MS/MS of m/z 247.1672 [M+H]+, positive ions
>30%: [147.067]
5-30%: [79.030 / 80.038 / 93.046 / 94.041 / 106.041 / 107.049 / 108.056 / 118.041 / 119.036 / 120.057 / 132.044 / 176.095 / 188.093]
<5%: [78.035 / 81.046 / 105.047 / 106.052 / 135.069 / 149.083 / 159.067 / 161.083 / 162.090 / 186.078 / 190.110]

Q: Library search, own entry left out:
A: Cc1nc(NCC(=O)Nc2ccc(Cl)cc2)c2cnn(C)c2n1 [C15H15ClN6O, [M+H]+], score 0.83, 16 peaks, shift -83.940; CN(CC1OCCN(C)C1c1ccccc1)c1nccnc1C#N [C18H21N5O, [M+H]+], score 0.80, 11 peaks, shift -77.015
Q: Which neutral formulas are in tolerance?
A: C12H18N6 (+2.6 ppm), C11H23ClN4 (-4.9 ppm), C11H22N2O4 (+8.0 ppm); 6 CHNOPSFCl formulas within 10 ppm
Q: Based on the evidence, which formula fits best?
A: C12H18N6
Q: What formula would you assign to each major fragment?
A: 188.093 C9H10N5+; 176.095 C8H10N5+; 147.067 C7H7N4+; 132.044 C6H4N4+; 118.041 C6H4N3+
Q: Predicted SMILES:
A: Cc1nc(N2CC(N(C)C)C2)c2cnn(C)c2n1
Q: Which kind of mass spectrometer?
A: Bruker timsTOF Pro 2
Q: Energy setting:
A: 60 eV
Q: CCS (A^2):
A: 158.4
